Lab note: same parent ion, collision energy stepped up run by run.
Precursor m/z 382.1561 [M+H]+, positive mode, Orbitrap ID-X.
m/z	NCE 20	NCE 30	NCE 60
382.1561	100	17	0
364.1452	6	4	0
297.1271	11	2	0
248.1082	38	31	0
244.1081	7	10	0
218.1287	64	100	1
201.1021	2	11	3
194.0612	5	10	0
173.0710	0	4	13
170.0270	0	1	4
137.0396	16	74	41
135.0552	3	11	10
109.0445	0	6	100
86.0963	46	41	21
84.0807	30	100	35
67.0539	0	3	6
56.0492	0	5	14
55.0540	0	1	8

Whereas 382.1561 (C21H21FN3O3+) is the most intense fragment under gentle conditions, 109.0445 (C7H6F+) prevails under harsh ones.
- Annotate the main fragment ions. 248.1082 C14H15FNO2+; 244.1081 C13H14N3O2+; 218.1287 C12H16N3O+; 201.1021 C12H13N2O+; 173.0710 C10H9N2O+; 137.0396 C8H6FO+; 135.0552 C7H7N2O+; 109.0445 C7H6F+
- Empirical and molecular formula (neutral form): C21H20FN3O3
- Candidate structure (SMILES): O=C(C1Cc2cc(F)ccc2O1)N1CCC(n2c(=O)[nH]c3ccccc32)CC1
